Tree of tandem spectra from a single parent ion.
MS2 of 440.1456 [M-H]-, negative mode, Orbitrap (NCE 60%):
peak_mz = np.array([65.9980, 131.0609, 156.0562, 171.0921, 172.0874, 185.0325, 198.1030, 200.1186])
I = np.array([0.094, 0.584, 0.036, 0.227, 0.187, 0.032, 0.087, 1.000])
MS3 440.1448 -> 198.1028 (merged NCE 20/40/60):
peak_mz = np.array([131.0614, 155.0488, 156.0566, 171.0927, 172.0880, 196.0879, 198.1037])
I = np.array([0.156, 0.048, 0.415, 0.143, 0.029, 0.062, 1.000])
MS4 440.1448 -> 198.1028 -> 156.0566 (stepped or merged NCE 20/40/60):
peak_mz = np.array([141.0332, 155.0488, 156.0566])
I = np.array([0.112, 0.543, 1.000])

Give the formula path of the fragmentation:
C21H17F3N7O- -(C9H5F3N4O)-> C12H12N3- -(C3H6)-> C9H6N3-
Q: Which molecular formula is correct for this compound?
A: C21H18F3N7O
Q: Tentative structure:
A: c1(C)ccc2nc(C3CCCN3C(=O)c3cn(-c4ccc(C(F)(F)F)cn4)nn3)[nH]c2c1
